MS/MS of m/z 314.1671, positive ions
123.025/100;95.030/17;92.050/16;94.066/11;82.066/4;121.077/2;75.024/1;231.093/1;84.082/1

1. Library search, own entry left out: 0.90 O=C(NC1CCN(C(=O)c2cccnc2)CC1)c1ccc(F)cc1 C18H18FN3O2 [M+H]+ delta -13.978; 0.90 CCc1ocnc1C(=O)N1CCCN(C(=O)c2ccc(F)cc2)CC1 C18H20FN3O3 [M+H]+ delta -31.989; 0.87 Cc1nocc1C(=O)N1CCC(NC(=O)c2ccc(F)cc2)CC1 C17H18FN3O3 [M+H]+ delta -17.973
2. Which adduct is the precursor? [M+H]+
3. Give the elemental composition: C18H20FN3O
4. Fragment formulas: 123.025 C7H4FO+; 95.030 C6H4F+; 82.066 C5H8N+
5. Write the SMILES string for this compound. O=C(c1ccc(F)cc1)N(Cc1cccnc1)CC1CCNC1
6. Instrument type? Bruker timsTOF Pro 2
7. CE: 40 eV
8. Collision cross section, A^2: 176.2
